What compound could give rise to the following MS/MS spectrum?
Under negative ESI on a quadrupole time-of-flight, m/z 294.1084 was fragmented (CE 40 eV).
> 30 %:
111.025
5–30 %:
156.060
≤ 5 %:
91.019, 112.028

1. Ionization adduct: [M-H]-
2. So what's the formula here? C14H18FN3OS
3. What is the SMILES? CC(C)(C)c1nnc(SCCOc2ccccc2F)[nH]1
